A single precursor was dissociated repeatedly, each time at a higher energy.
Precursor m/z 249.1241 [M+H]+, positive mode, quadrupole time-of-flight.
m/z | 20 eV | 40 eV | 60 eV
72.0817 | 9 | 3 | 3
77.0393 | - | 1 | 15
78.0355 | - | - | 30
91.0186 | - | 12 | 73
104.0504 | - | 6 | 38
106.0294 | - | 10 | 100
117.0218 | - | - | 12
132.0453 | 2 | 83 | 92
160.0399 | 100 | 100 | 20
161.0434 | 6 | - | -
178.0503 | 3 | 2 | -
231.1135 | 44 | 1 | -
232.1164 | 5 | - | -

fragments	231.1135 C13H15N2O2+, 160.0399 C9H6NO2+, 132.0453 C8H6NO+, 117.0218 C7H3NO+, 104.0504 C7H6N+, 78.0355 C5H4N+, 77.0393 C6H5+
formula	C13H16N2O3
smiles	Cc1nc2c(C(=O)N(C)C(C)CO)cccc2o1
name	N-[(2R)-1-hydroxypropan-2-yl]-N,2-dimethyl-1,3-benzoxazole-4-carboxamide
